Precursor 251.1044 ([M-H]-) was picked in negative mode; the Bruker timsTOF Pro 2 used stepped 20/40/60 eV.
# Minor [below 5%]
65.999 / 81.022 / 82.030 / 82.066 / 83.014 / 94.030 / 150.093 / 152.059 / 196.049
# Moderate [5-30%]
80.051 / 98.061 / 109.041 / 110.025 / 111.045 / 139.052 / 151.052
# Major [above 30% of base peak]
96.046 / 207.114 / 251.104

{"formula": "C12H16N2O4", "smiles": "C(=O)(NC(CC(=C)C)C(=O)O)c1c(C)noc1C"}
